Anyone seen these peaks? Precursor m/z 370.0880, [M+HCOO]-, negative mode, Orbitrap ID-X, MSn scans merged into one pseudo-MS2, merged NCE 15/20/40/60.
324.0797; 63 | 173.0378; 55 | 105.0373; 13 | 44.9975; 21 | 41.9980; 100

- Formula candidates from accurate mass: C14H16FN3O3S (+0.5 ppm), C9H11F4N7O2 (-3.8 ppm), C9H16F5N3O2S (+4.5 ppm); 33 CHNOPSFCl formulas within 5 ppm
- Anyone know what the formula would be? C14H16FN3O3S
- Identify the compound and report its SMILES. CCOCCSc1nnc(CNC(=O)c2ccc(F)cc2)o1
